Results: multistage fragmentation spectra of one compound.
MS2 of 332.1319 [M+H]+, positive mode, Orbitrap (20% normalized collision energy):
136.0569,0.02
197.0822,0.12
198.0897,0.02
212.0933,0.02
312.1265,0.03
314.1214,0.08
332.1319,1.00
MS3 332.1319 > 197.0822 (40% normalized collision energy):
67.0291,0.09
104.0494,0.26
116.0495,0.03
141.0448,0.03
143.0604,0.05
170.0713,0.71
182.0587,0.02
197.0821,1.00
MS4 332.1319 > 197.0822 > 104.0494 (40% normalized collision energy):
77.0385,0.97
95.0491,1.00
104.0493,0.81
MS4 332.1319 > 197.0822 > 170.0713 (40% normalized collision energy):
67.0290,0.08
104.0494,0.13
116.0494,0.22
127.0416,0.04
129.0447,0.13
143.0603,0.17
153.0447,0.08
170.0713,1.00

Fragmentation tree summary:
C16H16F2N5O+ -(C5H7F2NO)-> C11H9N4+ -(CHN)-> C10H8N3+
{"formula": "C16H15F2N5O", "smiles": "Cn1nc(-c2ccccc2)c2c(NC(=O)C3CC3C(F)F)[nH]nc21"}
